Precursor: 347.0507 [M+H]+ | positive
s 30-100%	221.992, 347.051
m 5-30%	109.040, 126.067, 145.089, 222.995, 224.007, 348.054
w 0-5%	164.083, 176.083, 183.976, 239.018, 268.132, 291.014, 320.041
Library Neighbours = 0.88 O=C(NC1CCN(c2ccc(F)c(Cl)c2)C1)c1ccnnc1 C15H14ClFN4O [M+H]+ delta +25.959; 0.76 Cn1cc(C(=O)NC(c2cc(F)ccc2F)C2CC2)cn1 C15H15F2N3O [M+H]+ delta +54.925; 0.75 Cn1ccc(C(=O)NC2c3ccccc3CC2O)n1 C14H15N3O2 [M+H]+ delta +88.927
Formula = C15H15BrN4O
Fragments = 221.992 C10H9BrN+, 145.089 C10H11N+, 109.040 C5H5N2O+
Smiles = O=C(NC1CCN(c2ccc(Br)cc2)C1)c1ccnnc1
Instrument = Bruker timsTOF Pro 2
Collision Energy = 20 eV
Ccs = 178.7
